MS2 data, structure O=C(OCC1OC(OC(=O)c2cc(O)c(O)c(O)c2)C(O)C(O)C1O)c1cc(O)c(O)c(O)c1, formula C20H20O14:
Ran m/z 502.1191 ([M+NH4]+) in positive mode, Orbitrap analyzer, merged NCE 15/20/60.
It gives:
strong (>30%): 153.0184 [C7H5O4+] 315.0718 [C13H15O9+]
medium (5-30%): 171.0292 [C7H7O5+] 297.0613 [C13H13O8+] 81.0333 [C5H5O+] 127.0390 [C6H7O3+] 97.0283 [C5H5O2+] 109.0283 [C6H5O2+]
